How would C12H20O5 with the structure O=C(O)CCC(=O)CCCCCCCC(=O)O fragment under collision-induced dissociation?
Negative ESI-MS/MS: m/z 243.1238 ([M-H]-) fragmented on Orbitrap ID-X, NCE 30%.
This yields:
mz;Relative
243.123;26
225.113;100
207.102;48
201.113;3
199.134;23
181.123;33
163.113;7
155.144;3
125.097;6
99.009;26
